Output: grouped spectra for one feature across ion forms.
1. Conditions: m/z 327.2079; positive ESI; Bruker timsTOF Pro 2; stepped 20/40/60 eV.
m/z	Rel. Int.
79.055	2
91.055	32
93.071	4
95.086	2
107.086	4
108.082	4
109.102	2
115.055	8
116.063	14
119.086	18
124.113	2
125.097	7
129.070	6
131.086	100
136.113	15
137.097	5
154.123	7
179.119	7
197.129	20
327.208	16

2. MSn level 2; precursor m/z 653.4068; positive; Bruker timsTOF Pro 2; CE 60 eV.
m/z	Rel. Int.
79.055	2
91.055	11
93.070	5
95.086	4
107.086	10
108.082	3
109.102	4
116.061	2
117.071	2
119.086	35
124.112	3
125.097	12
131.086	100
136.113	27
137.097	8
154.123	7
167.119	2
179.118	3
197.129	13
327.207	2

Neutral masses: 326.2006 from 327.2079 as [M+H]+, 326.1998 from 653.4068 as [2M+H]+.
Molecular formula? C20H26N2O2
For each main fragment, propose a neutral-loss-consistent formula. from the [2M+H]+ precursor, 197.129 C10H17N2O2+; 136.113 C9H14N+; 131.086 C10H11+; 125.097 C8H13O+; 119.086 C9H11+
Proposed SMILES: Cc1cccc2c1CCC2NC(=O)NCC12CC1COC21CCC1
